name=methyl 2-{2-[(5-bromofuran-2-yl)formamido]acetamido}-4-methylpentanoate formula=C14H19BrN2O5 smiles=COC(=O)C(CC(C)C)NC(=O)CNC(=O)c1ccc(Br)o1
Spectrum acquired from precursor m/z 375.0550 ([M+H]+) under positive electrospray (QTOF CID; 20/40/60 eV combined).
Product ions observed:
172.9241 999 C5H2BrO2+
201.9505 266 C6H5BrNO2+
146.1185 249 C7H16NO2+
86.0979 246 C5H12N+
229.9455 182 C7H5BrNO3+
116.9345 50 C3H2Br+
Ion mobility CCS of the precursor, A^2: 184.1
